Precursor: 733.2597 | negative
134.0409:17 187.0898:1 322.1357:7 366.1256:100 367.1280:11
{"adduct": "[2M-H]-", "formula": "C20H18FN3O3", "smiles": "CC(NC(=O)c1cc2cc(F)ccc2[nH]1)c1cccc(N2CCOC2=O)c1", "name": "5-fluoro-N-{1-[3-(2-oxo-1,3-oxazolidin-3-yl)phenyl]ethyl}-1H-indole-2-carboxamide", "instrument": "Bruker timsTOF Pro 2", "collision_energy": "60 eV", "ccs": "249.1"}
